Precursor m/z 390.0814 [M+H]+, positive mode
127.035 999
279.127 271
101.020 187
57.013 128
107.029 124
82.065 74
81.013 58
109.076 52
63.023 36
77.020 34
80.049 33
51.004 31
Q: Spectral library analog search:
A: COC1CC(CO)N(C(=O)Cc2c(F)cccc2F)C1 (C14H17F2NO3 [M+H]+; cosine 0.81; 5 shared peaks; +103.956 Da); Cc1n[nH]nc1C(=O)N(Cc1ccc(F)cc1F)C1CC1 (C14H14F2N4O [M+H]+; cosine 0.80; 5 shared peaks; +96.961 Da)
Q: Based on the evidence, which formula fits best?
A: C19H14ClF2N3O2
Q: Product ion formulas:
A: 127.035 C7H5F2+, 107.029 C7H4F+, 82.065 C5H8N+
Q: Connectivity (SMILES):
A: O=C1CC(c2nc(-c3ccccc3Cl)no2)CN1Cc1ccc(F)cc1F
Q: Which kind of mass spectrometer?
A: Orbitrap ID-X, MSn scans merged into one pseudo-MS2
Q: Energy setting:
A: merged NCE 20/30/40/60
